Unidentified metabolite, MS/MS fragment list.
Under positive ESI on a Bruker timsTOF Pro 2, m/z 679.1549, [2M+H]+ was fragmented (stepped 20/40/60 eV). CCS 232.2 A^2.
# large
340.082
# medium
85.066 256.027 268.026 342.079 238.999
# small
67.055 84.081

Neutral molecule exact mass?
339.0752
What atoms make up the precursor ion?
C26H33F6N2O8S2+
Identify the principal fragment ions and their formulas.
85.066 C5H9O+
Can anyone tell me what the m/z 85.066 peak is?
C5H9O+
What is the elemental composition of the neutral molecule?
C13H16F3NO4S
What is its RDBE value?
5
Functional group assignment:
methoxy; sulfonamide; benzene ring; trifluoromethyl
Give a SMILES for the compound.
COc1cc(C(F)(F)F)cc(S(=O)(=O)NC2CCCOC2)c1
